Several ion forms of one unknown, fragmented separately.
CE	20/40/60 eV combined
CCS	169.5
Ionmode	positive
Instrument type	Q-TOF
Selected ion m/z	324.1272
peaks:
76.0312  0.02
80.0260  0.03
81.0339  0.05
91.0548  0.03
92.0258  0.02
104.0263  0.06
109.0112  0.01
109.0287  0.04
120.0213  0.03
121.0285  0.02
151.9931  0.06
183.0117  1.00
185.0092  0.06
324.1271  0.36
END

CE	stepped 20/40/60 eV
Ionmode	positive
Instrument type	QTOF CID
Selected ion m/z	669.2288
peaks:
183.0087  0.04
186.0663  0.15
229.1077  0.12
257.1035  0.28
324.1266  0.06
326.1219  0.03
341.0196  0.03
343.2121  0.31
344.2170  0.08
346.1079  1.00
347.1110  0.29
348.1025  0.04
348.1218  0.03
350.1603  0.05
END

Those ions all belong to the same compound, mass 323.1199 from 324.1272 as [M+H]+, 323.1198 from 669.2288 as [2M+Na]+.
FORMULA: C16H21NO4S
FRAGMENTS: from the [2M+Na]+ precursor, 346.1079 C16H21NNaO4S+
SMILES: CS(=O)(=O)c1ccccc1C(=O)N1CCC2(CCCOC2)C1
